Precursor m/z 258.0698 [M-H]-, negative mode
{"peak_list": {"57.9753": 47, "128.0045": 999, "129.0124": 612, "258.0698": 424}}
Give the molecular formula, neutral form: C13H13N3OS. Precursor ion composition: C13H12N3OS-. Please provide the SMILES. C(c1c[nH]c2ccccc12)C1NC(=S)N(C)C1=O. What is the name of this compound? Necrostatin-1. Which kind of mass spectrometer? Orbitrap ID-X. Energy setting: NCE 20%.
